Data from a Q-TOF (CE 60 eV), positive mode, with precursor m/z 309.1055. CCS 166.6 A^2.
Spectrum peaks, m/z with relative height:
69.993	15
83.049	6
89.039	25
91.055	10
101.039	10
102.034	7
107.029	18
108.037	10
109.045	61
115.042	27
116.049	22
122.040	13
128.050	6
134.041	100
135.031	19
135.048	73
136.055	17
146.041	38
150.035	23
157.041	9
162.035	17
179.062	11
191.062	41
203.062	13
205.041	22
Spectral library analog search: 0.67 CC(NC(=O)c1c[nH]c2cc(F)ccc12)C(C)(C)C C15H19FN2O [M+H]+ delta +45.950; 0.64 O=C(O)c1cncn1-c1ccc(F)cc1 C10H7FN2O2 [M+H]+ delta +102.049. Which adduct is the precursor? [M+H]+. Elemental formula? C15H14F2N2O3. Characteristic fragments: 109.045 = fluorobenzyl. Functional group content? amide; benzene ring; aryl fluoride. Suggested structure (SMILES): C1(F)(C(=O)Nc2nc(-c3ccccc3F)co2)CCOCC1.
